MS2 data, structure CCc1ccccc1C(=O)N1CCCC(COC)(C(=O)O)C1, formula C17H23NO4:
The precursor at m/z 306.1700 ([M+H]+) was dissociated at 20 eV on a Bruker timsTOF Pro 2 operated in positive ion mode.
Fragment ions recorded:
105.0708 | 21 C8H9+
133.0655 | 999 C9H9O+
156.1027 | 46 C8H14NO2+
260.1660 | 58 C16H22NO2+
288.1603 | 103 C17H22NO3+
306.1709 | 174 C17H24NO4+
